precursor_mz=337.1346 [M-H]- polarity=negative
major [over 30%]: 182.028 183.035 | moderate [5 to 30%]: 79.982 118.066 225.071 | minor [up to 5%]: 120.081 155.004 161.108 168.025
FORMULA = C15H22N4O3S
NAME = 3-(1-{methyl[(3-propyl-1,2,4-oxadiazol-5-yl)methyl]amino}ethyl)benzene-1-sulfonamide
SMILES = CCCc1noc(CN(C)C(C)c2cccc(S(N)(=O)=O)c2)n1
INSTRUMENT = Bruker timsTOF Pro 2
COLLISION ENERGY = 40 eV
CCS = 188.2
